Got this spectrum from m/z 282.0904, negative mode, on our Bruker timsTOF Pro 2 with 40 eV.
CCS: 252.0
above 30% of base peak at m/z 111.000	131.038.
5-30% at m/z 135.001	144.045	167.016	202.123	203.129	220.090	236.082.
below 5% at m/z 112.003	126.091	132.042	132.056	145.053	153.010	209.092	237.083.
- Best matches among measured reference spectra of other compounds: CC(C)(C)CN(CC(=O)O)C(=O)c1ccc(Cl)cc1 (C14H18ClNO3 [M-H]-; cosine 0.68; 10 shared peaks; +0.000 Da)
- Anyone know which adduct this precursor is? [M-H]-
- what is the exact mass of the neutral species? 283.0975
- Candidate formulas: C14H18ClNO3 (+0.5 ppm), C9H19Cl2N5O (+3.6 ppm), C7H14F5N3O3 (+7.6 ppm); 28 CHNOPSFCl formulas within 10 ppm
- So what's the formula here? C14H18ClNO3
- Formula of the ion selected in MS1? C14H17ClNO3-
- Which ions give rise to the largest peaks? 202.123 C13H16NO-; 131.038 C8H5NO-; 111.000 C6H4Cl-
- Sum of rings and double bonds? 6
- Structure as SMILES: CC(C)(C)CN(CC(=O)O)C(=O)c1cccc(Cl)c1
